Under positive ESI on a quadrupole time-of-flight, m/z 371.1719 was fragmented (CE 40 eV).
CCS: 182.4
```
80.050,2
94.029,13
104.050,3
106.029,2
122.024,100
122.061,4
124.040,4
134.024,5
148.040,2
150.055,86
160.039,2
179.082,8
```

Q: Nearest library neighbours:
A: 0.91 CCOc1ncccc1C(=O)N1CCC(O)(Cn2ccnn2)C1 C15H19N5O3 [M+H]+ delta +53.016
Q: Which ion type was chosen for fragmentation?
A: [M+H]+
Q: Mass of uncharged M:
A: 370.1641
Q: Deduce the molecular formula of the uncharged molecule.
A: C19H22N4O4
Q: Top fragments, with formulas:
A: 179.082 C9H11N2O2+; 150.055 C8H8NO2+; 134.024 C7H4NO2+; 124.040 C6H6NO2+; 122.061 C7H8NO+; 122.024 C6H4NO2+; 104.050 C7H6N+; 94.029 C5H4NO+
Q: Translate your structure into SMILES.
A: CCOc1ncccc1C(=O)N1CC2CC1C2c1ocnc1C(=O)N(C)C
